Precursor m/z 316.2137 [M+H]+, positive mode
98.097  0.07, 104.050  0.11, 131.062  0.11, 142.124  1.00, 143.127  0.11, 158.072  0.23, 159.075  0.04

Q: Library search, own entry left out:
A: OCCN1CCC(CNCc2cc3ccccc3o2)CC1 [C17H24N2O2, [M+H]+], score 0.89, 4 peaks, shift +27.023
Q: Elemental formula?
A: C17H25N5O
Q: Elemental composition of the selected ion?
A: C17H26N5O+
Q: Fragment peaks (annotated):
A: 158.072 C9H8N3+, 142.124 C8H16NO+, 104.050 C7H6N+
Q: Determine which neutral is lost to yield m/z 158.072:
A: C8H18N2O
Q: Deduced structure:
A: N(Cc1ccc(-n2cncn2)cc1)CC1CCN(CCO)CC1
Q: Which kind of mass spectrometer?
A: Bruker timsTOF Pro 2
Q: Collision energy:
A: 40 eV
Q: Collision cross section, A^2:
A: 170.4
